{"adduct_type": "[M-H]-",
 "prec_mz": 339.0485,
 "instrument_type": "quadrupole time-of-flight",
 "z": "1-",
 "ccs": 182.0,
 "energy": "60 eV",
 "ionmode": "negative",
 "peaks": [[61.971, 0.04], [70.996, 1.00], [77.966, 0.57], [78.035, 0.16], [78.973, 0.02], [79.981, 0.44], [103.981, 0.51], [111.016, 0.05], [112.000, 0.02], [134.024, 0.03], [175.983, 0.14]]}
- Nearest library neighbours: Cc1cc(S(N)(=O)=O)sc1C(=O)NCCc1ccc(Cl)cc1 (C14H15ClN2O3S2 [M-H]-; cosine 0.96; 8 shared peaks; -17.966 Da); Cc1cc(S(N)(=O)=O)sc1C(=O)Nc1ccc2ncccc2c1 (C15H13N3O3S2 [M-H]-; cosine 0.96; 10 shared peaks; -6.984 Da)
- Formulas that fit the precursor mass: C14H16N2O4S2 (+1.8 ppm), C12H18FO6PS (+3.5 ppm), C18H8N6S (+7.8 ppm), C16H10FN4O2P (+9.5 ppm); 120 CHNOPSFCl formulas within 10 ppm
- Candidate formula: C14H16N2O4S2
- Structural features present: amide, sulfonamide, benzene ring, thiophene
- In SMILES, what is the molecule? CCOc1ccccc1NC(=O)c1sc(S(N)(=O)=O)cc1C
